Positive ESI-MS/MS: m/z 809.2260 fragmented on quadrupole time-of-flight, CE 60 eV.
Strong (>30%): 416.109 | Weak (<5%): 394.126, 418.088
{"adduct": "[2M+Na]+", "formula": "C20H18F3NO4"}
